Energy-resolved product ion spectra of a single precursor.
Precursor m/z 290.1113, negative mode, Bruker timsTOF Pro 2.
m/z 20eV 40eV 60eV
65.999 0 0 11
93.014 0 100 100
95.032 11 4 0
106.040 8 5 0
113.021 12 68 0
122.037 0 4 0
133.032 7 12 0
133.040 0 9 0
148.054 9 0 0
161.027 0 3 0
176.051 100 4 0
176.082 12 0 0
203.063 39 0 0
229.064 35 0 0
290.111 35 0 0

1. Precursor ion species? [M-H]-
2. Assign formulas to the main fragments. 176.082 C9H10N3O-; 113.021 C6H3F2-; 93.014 C6H2F-
3. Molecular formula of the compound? C15H15F2N3O
4. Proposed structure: Cn1cc(C(=O)NC(c2cc(F)ccc2F)C2CC2)cn1
5. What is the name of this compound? N-[cyclopropyl(2,5-difluorophenyl)methyl]-1-methyl-1H-pyrazole-4-carboxamide
